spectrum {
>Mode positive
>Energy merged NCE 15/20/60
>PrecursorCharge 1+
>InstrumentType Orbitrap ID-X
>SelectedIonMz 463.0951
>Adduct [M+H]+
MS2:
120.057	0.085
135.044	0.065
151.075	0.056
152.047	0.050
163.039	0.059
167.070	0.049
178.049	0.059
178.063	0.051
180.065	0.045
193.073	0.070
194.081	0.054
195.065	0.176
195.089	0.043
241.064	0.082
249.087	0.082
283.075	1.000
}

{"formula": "C19H19ClN6O4S", "rdbe": "13", "groups": "amide; methoxy; thioether; benzene ring; aryl chloride", "smiles": "COc1ccc(C=NNC(=O)CSc2nnnn2-c2ccc(Cl)cc2)c(OC)c1OC"}
